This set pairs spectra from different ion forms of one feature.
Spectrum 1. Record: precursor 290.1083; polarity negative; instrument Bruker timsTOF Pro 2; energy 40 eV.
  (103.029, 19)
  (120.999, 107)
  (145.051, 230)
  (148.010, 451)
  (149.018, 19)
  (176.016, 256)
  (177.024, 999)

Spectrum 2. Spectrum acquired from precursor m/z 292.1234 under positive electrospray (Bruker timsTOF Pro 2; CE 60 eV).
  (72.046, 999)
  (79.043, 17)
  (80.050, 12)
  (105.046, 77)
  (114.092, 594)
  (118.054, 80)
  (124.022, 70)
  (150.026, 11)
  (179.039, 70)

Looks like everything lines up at 291.1156 from 290.1083 as [M-H]-, 291.1161 from 292.1234 as [M+H]+ neutral.
formula: C13H17N5OS
fragments: from the [M+H]+ precursor, 179.039 C7H7N4S+; 114.092 C6H12NO+; 72.046 C3H6NO+
smiles: CN(C)C(=O)CCCSc1n[nH]c(-c2cccnc2)n1
